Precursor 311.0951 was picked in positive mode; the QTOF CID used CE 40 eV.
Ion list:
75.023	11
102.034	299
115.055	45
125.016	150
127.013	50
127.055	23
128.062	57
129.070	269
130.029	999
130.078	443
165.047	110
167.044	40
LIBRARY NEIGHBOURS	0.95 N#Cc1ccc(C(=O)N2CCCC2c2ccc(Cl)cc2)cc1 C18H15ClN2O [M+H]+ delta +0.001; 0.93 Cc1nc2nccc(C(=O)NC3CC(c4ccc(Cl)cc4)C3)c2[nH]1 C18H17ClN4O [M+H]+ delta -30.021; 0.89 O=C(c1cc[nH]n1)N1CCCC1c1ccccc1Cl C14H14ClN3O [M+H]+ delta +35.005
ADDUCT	[M+H]+
NEUTRAL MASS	310.0873
FORMULA	C18H15ClN2O
FRAGMENTS	130.078 C10H10+; 130.029 C8H4NO+; 129.070 C10H9+; 125.016 C7H6Cl+; 102.034 C7H4N+
SMILES	N#Cc1cccc(C(=O)N2CCCC2c2ccc(Cl)cc2)c1
NAME	3-[2-(4-chlorophenyl)pyrrolidine-1-carbonyl]benzonitrile
